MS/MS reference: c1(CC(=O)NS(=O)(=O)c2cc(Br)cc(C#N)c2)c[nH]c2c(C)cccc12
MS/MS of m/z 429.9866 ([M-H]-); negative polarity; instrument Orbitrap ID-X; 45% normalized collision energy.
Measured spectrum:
41.9981 <3> <CNO->; 78.9184 <37> <Br->; 115.0297 <3>; 179.9448 <5> <C7H3BrN->; 194.9557 <36>; 195.9396 <100>; 243.9066 <3> <C7H3BrNO2S->; 258.9175 <61> <C7H4BrN2O2S->
